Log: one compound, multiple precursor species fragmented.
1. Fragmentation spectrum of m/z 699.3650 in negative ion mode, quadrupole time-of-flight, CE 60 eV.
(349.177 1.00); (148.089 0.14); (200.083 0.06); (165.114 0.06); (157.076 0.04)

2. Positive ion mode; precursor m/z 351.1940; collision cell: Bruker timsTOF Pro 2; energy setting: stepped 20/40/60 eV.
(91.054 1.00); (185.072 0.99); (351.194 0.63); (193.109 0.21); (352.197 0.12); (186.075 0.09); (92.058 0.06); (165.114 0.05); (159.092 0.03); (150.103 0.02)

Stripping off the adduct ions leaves 350.1861 from 699.3650 as [2M-H]-; 350.1867 from 351.1940 as [M+H]+.
Which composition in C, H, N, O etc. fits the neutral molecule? C19H22N6O. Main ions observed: from the [M+H]+ precursor, 193.109 C9H13N4O+; 185.072 C11H9N2O+; 165.114 C8H13N4+; 91.054 C7H7+. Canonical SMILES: Cc1nc(C2CCCCN2C(=O)c2cnn(Cc3ccccc3)c2)n[nH]1.
